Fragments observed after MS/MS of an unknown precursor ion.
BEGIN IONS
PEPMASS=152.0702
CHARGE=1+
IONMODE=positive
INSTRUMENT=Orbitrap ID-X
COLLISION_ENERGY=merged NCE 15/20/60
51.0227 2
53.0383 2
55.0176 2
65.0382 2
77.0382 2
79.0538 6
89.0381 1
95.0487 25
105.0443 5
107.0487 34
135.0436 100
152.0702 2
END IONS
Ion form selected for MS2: [M+H]+. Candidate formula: C8H9NO2. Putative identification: 4-(Aminomethyl)benzoic acid. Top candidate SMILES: NCc1ccc(C(=O)O)cc1.
